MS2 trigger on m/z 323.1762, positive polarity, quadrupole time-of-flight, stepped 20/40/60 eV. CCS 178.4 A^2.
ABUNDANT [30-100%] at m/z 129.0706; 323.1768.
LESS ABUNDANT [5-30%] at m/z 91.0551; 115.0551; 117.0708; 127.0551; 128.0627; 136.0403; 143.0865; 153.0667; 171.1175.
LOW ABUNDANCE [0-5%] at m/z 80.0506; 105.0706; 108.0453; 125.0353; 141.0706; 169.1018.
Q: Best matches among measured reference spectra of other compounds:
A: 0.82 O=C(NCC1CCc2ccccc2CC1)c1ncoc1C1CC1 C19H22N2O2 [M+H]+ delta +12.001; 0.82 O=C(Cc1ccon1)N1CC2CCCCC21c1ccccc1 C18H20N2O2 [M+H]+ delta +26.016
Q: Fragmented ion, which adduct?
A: [M+H]+
Q: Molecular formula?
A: C20H22N2O2
Q: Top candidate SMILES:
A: O=C(NC1C2CCC1Cc1ccccc1C2)c1ocnc1C1CC1
Q: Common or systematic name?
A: 4-cyclopropyl-N-{tricyclo[8.2.1.0,3,8]trideca-3,5,7-trien-13-yl}-1,3-oxazole-5-carboxamide
